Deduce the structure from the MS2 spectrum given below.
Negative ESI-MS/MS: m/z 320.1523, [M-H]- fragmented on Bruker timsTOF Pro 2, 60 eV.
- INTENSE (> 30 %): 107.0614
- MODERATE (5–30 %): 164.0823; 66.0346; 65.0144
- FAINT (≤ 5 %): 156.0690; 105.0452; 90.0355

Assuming [M-H]-, subtracting the adduct gives 320.1523 + 1.0073 = 321.1596 Da for the neutral.
formula_candidates=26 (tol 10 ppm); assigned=C18H19N5O; error=+1.9 ppm; rdbe=12
Here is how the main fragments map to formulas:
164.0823 C8H10N3O-, loss of C10H8N2
107.0614 C6H7N2-, loss of C12H11N3O
66.0346 C4H4N-, loss of C14H14N4O
65.0144 C3HN2-, loss of C15H17N3O
Which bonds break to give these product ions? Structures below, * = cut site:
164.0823 *N(C)C(=O)c1cc(C2CC2)[nH]n1
107.0614 *c1cc(C2CC2)[nH]n1
The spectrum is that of 5-cyclopropyl-N-methyl-N-[(5-phenyl-1H-pyrazol-3-yl)methyl]-1H-pyrazole-3-carboxamide, C18H19N5O, SMILES CN(Cc1cc(-c2ccccc2)[nH]n1)C(=O)c1cc(C2CC2)[nH]n1.
